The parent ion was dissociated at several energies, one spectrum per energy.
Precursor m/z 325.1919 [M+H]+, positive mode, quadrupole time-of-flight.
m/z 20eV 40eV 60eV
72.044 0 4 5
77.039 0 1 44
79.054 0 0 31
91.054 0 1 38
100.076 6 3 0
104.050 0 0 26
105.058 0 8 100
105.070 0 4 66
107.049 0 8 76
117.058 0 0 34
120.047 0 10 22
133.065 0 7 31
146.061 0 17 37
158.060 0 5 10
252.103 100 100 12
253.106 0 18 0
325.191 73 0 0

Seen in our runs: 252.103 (C16H14NO2+) tops the low-energy scan, 105.058 (C7H7N+) tops the high-energy scan.
FRAGMENTS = 252.103 C16H14NO2+, 158.060 C10H8NO+, 146.061 C9H8NO+, 133.065 C9H9O+, 120.047 C7H6NO+, 117.058 C8H7N+, 107.049 C7H7O+, 105.070 C8H9+
FORMULA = C20H24N2O2
SMILES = CCN(CC)C(=O)c1ccc(NCC2Cc3ccccc3O2)cc1
